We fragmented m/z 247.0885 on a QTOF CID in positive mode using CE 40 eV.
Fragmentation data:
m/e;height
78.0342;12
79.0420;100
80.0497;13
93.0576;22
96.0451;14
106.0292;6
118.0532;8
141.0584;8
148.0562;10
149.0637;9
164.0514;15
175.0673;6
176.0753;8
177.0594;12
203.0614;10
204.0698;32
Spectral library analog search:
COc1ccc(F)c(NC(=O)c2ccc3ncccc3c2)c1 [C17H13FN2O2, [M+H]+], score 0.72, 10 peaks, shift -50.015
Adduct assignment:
[M+H]+
Monoisotopic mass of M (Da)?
246.0805
Candidate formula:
C13H11FN2O2
What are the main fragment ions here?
204.0698 C11H9FN2O+, 93.0576 C6H7N+, 80.0497 C5H6N+, 79.0420 C5H5N+, 78.0342 C5H4N+
Translate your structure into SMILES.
COc1cc(NC(=O)c2ccncc2)ccc1F
